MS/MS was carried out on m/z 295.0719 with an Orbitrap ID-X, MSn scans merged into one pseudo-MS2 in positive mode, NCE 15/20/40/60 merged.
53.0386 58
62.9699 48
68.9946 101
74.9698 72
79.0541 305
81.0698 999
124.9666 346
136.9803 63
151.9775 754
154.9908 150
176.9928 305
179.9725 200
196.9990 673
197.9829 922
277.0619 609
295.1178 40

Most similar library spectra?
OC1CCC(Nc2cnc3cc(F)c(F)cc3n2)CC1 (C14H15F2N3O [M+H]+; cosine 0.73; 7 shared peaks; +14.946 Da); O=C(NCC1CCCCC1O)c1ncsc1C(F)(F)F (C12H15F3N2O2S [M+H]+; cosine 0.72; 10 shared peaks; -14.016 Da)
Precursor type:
[M+H]+
Assigned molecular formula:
C11H13F3N2O2S
Label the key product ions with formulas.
277.0619 C11H12F3N2OS+; 196.9990 C5H4F3N2OS+; 179.9725 C5HF3NOS+; 176.9928 C5H3F2N2OS+; 151.9775 C4HF3NS+; 81.0698 C6H9+; 79.0541 C6H7+; 68.9946 CF3+
Molecular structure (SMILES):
O=C(NCC1(O)CCCC1)c1ncsc1C(F)(F)F
Common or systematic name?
N-[(1-hydroxycyclopentyl)methyl]-5-(trifluoromethyl)-1,3-thiazole-4-carboxamide
